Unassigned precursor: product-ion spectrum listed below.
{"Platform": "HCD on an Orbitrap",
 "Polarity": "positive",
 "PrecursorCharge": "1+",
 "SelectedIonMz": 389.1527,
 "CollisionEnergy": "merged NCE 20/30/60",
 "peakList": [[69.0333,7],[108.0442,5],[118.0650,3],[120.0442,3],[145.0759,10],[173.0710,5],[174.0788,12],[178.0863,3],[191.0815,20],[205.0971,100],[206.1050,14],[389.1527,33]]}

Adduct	[M+H]+
Formula	C20H24N2O4S
Smiles	O(C)c1ccc(NS(=O)(=O)c2c(C)cc(C)cc2C)cc1N1CCCC1=O
